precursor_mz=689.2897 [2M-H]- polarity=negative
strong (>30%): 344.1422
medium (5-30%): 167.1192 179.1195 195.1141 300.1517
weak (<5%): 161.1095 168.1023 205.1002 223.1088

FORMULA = C18H20FN3O3
FRAGMENTS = 300.1517 C17H19FN3O-
GROUPS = carboxylic acid; tertiary amine; benzene ring; pyrrolidine; aryl fluoride
SMILES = O=C(O)C1CC2CCCCC2N1Cc1nc(-c2ccc(F)cc2)no1
INSTRUMENT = Bruker timsTOF Pro 2
COLLISION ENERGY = 20/40/60 eV combined
CCS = 254.7
